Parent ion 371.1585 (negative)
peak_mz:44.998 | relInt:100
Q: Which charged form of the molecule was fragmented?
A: [M+HCOO]-
Q: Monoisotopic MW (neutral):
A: 326.1606
Q: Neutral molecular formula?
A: C17H21F3N2O
Q: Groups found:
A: amide; secondary amine; benzene ring; piperidine; pyrrolidine; trifluoromethyl
Q: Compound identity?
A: rac-2-(3-ethylphenyl)-N-{[(1R,5S)-5-(trifluoromethyl)-3-azabicyclo[3.1.0]hexan-1-yl]methyl}acetamide
Q: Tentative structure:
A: CCc1cccc(CC(=O)NCC23CNCC2(C(F)(F)F)C3)c1
Q: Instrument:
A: Orbitrap ID-X
Q: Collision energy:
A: NCE 60
